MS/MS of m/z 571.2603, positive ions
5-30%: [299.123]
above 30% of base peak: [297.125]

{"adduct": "[2M+Na]+", "formula": "C12H22N2O3S", "instrument": "Bruker timsTOF Pro 2", "collision_energy": "20 eV", "ccs": "228.1"}
